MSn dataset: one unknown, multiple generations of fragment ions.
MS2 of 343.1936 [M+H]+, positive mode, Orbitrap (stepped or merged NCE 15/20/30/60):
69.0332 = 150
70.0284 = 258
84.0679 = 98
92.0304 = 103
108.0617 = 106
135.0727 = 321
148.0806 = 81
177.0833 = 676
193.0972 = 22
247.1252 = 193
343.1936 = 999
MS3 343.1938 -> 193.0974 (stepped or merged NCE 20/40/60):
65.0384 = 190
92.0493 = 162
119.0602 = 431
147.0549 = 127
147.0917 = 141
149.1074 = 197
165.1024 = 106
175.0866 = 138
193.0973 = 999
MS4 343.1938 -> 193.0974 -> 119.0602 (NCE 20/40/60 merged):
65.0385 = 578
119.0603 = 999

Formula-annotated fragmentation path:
C16H25F2N4O2+ -(C6H12F2N2)-> C10H13N2O2+ -(C3H6O2)-> C7H7N2+
Question: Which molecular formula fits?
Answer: C16H24F2N4O2
Question: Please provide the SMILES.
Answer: n1(CC)nccc1C1OCCC1C(=O)N1CCN(CC(F)F)CC1
